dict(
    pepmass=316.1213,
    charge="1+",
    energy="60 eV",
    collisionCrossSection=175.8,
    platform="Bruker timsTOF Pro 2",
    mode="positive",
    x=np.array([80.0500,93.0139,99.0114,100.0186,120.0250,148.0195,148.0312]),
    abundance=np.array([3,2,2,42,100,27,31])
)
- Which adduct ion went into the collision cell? [M+H]+
- Chemical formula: C15H14FN5O2
- SMILES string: COC1CN(C(=O)c2ccc(F)c(C#N)c2)CC1c1c[nH]nn1
